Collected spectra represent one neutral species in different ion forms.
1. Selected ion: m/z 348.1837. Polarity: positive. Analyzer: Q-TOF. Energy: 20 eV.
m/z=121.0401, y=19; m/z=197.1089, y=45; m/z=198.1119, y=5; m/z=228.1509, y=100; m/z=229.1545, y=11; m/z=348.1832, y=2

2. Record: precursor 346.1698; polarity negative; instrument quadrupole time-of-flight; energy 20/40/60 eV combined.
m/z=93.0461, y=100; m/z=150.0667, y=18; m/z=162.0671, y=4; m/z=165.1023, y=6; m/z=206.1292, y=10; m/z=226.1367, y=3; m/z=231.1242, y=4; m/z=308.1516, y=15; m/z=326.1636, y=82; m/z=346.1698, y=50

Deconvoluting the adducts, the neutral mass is 347.1764 from 348.1837 as [M+H]+, 347.1771 from 346.1698 as [M-H]-.
Give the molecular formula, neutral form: C17H22FN5O2
MS2 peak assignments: from the [M-H]- precursor, 326.1636 C17H20N5O2-, 308.1516 C17H18N5O-, 206.1292 C11H16N3O-, 150.0667 C7H8N3O-, 93.0461 C5H5N2-
SMILES: C1C(F)CN(Cc2cc(C)no2)C1CN(C)C(=O)Nc1cccnc1
